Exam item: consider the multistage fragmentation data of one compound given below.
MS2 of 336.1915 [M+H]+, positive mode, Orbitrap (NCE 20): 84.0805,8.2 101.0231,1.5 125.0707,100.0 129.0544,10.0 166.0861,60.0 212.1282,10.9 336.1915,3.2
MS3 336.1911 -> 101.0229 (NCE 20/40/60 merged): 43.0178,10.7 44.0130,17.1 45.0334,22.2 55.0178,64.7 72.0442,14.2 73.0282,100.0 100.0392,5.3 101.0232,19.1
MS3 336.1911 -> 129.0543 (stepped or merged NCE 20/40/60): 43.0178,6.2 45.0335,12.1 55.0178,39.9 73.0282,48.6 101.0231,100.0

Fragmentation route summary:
C17H26N3O4+ -(C13H21N3O)-> C4H5O3+
C17H26N3O4+ -(C11H17N3O)-> C6H9O3+
Question: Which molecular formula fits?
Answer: C17H25N3O4
Question: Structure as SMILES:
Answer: CCOC(=O)CCC(=O)N1CCC(Oc2cc(C)nc(C)n2)CC1
